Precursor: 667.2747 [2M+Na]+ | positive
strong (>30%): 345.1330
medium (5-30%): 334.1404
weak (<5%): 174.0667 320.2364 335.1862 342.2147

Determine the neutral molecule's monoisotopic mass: 322.1430. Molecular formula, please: C18H18N4O2. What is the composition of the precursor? C36H36N8NaO4+. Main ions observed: 345.1330 C18H18N4NaO2+, 174.0667 C9H8N3O+. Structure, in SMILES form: N#Cc1ccccc1N1CCCN(C(=O)c2ccc(O)nc2)CC1. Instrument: Bruker timsTOF Pro 2. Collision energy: 40 eV. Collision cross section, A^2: 254.8.
